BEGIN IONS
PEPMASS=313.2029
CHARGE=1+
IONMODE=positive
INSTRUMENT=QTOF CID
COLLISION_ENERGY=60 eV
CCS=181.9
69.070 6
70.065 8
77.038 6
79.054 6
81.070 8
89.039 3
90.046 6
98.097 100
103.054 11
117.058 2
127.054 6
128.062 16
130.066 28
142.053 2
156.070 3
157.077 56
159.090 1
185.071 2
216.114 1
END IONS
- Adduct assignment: [M+H]+
- Candidate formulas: C18H24N4O (+2.0 ppm), C18H32S2 (+3.5 ppm), C14H30ClFN2O2 (-7.6 ppm), C15H28N4OS (-8.8 ppm), C12H29ClN4O3 (+9.0 ppm); 20 CHNOPSFCl formulas within 10 ppm
- So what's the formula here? C18H24N4O
- Report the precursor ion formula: C18H25N4O+
- Canonical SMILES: CN(C(=O)Cc1ccc(-n2cccn2)cc1)C1CCCNCC1
